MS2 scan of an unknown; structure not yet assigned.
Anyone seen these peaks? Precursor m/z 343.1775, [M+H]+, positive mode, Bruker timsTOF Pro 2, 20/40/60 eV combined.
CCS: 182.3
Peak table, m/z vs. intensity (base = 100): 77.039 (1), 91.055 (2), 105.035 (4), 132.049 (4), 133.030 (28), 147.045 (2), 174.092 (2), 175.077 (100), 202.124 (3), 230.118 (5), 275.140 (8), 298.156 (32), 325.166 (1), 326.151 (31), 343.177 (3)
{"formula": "C18H22N4O3", "smiles": "CC(Cn1cccn1)(NC(=O)c1cccc2c1OCC2(C)C)C(N)=O", "name": "2-[(3,3-dimethyl-2,3-dihydro-1-benzofuran-7-yl)formamido]-2-methyl-3-(1H-pyrazol-1-yl)propanamide"}
